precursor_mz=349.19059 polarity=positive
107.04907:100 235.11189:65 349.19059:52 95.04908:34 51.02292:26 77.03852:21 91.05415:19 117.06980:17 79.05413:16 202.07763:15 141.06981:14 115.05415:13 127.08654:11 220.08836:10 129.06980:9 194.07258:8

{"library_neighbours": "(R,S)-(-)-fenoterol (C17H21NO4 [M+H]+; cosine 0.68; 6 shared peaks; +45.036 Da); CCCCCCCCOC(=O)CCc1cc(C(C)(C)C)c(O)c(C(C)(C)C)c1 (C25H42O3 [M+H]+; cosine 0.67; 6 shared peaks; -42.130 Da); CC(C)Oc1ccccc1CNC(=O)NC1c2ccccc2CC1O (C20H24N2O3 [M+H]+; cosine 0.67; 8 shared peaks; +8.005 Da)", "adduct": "[M+H]+", "neutral_mass": "348.1838", "formula": "C22H24N2O2", "fragments": "235.11189 C17H15O+; 117.06980 C9H9+; 107.04907 C7H7O+; 95.04908 C6H7O+; 91.05415 C7H7+; 79.05413 C6H7+; 77.03852 C6H5+; 51.02292 C4H3+", "smiles": "O=C1NCCC1N(C)CCC=C1c2ccccc2COc2ccccc21", "instrument": "Orbitrap ID-X, MSn scans merged into one pseudo-MS2", "collision_energy": "stepped or merged NCE 20/30/40/60"}
